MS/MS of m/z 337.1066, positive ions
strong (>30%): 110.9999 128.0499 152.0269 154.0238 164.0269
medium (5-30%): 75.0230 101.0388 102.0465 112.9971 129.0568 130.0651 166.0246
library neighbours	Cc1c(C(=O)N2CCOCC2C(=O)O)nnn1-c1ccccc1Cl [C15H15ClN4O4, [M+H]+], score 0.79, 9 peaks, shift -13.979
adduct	[M+H]+
formula	C15H17ClN4O3
groups	ester, amide, methoxy, benzene ring, aryl chloride
smiles	COC(=O)C(C)(C)NC(=O)c1nnn(-c2cccc(Cl)c2)c1C
instrument	Bruker timsTOF Pro 2
collision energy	60 eV
ccs	181.6
